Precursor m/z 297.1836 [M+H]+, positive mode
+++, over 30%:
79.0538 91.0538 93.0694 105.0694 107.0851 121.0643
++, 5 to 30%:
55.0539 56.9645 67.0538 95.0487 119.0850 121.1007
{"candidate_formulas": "C15H24F4O (0.0 ppm), C14H29ClO4 (+3.0 ppm), C13H29O5P (+3.6 ppm), C20H24O2 (-4.4 ppm), C11H26FN4O2P (-4.8 ppm); 12 CHNOPSFCl formulas within 5 ppm", "formula": "C20H24O2", "precursor_ion": "C20H25O2+", "fragments": "121.0643 C8H9O+, 105.0694 C8H9+, 93.0694 C7H9+, 91.0538 C7H7+, 79.0538 C6H7+", "class": "Steroids and steroid derivatives / Androstane steroids", "smiles": "C=C1CC2C(CCC3(C)C(=O)CCC23)C2(C)C=CC(=O)C=C12", "name": "Exemestane", "instrument": "Orbitrap ID-X", "collision_energy": "NCE 60"}
